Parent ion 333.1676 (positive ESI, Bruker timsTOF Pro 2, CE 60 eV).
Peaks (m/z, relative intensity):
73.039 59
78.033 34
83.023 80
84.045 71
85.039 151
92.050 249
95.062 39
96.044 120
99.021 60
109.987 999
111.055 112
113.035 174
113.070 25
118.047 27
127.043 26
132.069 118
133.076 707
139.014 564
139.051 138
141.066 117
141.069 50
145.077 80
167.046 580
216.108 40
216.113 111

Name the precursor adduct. [M+H]+. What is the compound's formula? C15H20N6O3. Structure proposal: Cc1nc2ccccc2n1CCCNC(=O)NC(C(N)=O)C(N)=O. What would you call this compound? 2-({[3-(2-methyl-1H-1,3-benzodiazol-1-yl)propyl]carbamoyl}amino)propanediamide.
